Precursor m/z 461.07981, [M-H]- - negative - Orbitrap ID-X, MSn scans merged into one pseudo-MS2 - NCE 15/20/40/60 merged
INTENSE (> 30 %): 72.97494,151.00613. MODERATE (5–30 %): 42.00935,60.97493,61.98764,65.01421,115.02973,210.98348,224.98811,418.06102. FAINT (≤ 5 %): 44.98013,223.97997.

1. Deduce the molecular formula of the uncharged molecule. C19H19ClN6O4S
2. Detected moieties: amide; methoxy; thioether; benzene ring; aryl chloride
3. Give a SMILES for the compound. COc1ccc(C=NNC(=O)CSc2nnnn2-c2ccc(Cl)cc2)c(OC)c1OC
